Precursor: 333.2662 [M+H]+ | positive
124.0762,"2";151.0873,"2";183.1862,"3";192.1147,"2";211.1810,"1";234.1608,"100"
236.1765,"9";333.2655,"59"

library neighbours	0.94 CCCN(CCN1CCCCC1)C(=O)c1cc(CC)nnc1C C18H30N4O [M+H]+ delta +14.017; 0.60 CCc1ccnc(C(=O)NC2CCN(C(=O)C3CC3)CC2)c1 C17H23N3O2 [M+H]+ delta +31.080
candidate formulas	C16H33FN4O2 (+0.5 ppm), C17H37N2O2P (-1.0 ppm), C18H37ClN2O (-1.6 ppm), C19H32N4O (+3.9 ppm), C19H40S2 (+5.4 ppm); 8 CHNOPSFCl formulas within 10 ppm
formula	C19H32N4O
fragments	236.1765 C13H22N3O+, 234.1608 C13H20N3O+
smiles	CCCN(CCN1CCCCCC1)C(=O)c1cc(CC)nnc1C
instrument	Bruker timsTOF Pro 2
collision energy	20 eV
ccs	188.1
